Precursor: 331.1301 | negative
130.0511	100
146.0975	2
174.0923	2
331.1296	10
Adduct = [M-H]-
Formula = C17H20N2O5
Fragments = 130.0511 C5H8NO3-
Groups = carboxylic acid; amide; lactam; benzene ring; morpholine
Smiles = Cc1ccc(N2CCC(C(=O)N3CCOC(C(=O)O)C3)C2=O)cc1
Instrument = Bruker timsTOF Pro 2
Collision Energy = 20/40/60 eV combined
Ccs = 193.7
